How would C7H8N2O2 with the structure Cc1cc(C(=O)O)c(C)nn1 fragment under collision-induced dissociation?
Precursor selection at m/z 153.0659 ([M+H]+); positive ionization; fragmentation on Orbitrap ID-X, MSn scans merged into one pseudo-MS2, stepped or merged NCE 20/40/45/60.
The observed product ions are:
42.034	5
53.038	5
66.034	2
67.041	3
68.049	4
80.049	14
81.057	4
82.065	2
107.060	10	C6H7N2+
109.076	29	C6H9N2+
125.071	14	C6H9N2O+
153.066	100	C7H9N2O2+
